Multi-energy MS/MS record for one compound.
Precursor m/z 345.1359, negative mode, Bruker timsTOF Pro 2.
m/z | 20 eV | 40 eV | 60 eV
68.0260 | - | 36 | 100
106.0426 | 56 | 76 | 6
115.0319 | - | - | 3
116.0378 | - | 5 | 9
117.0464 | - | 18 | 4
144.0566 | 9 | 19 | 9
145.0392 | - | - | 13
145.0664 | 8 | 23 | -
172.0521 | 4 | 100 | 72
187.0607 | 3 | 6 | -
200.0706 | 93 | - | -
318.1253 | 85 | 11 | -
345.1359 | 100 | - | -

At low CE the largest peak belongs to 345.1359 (C20H17N4O2-); by high CE, 68.0260 (C2H2N3-) is largest.
- Fragmented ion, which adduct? [M-H]-
- Major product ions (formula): 200.0706 C12H10NO2-; 145.0664 C10H9O-; 144.0566 C8H6N3-; 68.0260 C2H2N3-
- Based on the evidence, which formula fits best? C20H18N4O2
- Deduced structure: C#CCOc1ccc(CCNC(=O)c2cccc(-n3cncn3)c2)cc1
